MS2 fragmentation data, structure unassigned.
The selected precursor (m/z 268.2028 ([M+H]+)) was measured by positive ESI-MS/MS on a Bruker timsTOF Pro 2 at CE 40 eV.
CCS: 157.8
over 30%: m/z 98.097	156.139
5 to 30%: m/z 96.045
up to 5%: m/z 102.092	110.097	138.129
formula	C14H25N3O2
smiles	C(NCc1cc(C)no1)C1CCN(CC(C)O)CC1
